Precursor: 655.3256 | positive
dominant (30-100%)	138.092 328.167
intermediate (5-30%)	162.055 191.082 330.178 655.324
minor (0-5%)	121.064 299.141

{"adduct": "[2M+H]+", "formula": "C18H21N3O3", "name": "rac-N-[(3aR,7aS)-2-oxo-octahydro-1H-indol-3a-yl]-1-oxo-1,2,3,4-tetrahydroisoquinoline-4-carboxamide", "smiles": "O=C1CC2(NC(=O)C3CNC(=O)c4ccccc43)CCCCC2N1", "instrument": "Bruker timsTOF Pro 2", "collision_energy": "20/40/60 eV combined", "ccs": "241.7"}
